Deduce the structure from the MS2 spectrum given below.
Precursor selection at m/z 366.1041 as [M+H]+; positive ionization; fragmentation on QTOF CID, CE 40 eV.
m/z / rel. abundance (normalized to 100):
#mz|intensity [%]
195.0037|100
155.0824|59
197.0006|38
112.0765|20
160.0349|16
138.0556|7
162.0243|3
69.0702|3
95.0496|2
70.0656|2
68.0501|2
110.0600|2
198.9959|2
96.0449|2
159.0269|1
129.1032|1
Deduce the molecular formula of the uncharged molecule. C17H20ClN3O2S. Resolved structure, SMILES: Cc1c(CNC(=O)N2CCC(CC(N)=O)C2)sc2ccc(Cl)cc12.
